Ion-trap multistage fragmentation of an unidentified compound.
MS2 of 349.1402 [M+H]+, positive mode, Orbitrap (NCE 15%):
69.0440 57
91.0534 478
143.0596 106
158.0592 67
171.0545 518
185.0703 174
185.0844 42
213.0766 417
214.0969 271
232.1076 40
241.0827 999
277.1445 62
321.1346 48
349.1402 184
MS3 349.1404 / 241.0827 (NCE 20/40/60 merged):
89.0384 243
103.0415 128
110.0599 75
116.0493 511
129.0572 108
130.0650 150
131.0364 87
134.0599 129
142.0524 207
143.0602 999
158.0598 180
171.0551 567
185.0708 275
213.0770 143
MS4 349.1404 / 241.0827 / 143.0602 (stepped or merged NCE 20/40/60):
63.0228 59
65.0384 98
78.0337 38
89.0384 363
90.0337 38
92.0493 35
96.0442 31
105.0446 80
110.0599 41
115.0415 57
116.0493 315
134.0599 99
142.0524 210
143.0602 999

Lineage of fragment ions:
C18H17N6O2+, minus C7H8O gives C11H9N6O+, minus C2H2N4O gives C9H7N2+
Formula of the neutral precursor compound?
C18H16N6O2
Enter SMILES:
c1ccnc(C2C(C(=O)OCc3ccccc3)=C(C)Nc3nnnn32)c1
